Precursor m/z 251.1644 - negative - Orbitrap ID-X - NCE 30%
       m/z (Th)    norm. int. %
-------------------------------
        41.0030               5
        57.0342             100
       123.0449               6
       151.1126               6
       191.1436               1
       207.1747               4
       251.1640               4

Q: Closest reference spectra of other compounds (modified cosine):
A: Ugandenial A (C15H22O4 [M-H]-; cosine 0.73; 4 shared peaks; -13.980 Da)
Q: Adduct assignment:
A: [M-H]-
Q: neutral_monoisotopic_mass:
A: 252.1725
Q: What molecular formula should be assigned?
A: C15H24O3
Q: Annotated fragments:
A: 207.1747 C14H23O-, 151.1126 C10H15O-, 57.0342 C3H5O-, 41.0030 C2HO-
Q: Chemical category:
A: Fatty acids and conjugates
Q: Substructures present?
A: carboxylic acid, ketone
Q: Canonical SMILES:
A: O=C(C)CCC(=C)C=CC(CCC(=O)O)C(C)C
